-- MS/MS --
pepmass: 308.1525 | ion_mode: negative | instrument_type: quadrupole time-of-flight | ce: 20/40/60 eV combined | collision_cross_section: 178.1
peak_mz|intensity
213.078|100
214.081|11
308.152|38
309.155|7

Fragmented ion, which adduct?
[M-H]-
Monoisotopic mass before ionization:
309.1590
Predicted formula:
C17H19N5O
functional_groups:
amide, nitrile, benzene ring
2D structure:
O=C(NCCc1nc(-c2ccccc2)n[nH]1)C1(C#N)CCCC1
